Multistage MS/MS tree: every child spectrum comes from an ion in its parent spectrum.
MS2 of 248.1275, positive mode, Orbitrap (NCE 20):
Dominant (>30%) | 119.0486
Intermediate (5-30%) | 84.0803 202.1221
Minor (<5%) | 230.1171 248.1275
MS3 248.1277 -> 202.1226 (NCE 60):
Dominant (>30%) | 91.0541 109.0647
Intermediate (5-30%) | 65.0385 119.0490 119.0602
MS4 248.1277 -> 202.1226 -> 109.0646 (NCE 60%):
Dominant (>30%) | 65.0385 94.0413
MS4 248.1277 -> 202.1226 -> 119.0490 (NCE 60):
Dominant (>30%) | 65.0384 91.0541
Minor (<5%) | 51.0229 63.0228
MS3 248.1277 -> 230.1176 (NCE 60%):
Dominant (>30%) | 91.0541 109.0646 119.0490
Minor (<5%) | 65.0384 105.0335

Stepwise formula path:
C14H18NO3+ -(CH2O2)-> C13H16NO+ -(C5H9N)-> C8H7O+
C14H18NO3+ -(H2O)-> C14H16NO2+
Which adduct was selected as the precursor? [M+H]+. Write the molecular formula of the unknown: C14H17NO3. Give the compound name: 1-(3-METHYLBENZOYL)PIPERIDINE-2-CARBOXYLIC ACID. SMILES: Cc1cccc(C(=O)N2CCCCC2C(=O)O)c1.
